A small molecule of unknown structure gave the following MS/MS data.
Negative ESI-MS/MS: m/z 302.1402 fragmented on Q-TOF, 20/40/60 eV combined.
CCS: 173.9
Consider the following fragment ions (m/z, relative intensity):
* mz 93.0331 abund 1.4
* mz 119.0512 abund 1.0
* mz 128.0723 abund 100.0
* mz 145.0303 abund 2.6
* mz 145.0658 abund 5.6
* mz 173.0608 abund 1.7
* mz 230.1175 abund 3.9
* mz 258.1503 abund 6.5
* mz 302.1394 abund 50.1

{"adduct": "[M-H]-", "precursor_ion": "C17H20NO4-", "neutral_losses": "CO2 (carbon dioxide) to 258.1503", "formula": "C17H21NO4", "smiles": "O=C(O)C1CCCCN1C(=O)CC1CCOc2ccccc21"}
